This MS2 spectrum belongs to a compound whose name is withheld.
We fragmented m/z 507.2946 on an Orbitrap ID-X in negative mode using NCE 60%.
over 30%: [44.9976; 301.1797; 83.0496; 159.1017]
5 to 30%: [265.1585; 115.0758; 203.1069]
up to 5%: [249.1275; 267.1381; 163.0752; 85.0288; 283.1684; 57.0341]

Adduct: [M+HCOO]-
Formula: C27H42O6
Np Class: Terpenoids; Steroids; Ecdysteroids
Groups: ketone, alcohol, steroid-type tetracycle
Smiles: C1(=O)CC2=C(CCC3(C)C2=CCC3C(C)(O)C(O)CCC(C)(C)O)C2(C)CC(O)C(O)CC12
Name: Podecdysone B
Reported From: Niedenzuella multiglandulosa
